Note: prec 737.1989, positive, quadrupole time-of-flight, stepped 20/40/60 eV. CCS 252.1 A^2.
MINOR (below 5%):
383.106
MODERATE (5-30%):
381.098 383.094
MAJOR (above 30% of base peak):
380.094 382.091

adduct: [2M+Na]+
neutral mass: 357.1044
formula: C19H17ClFN3O
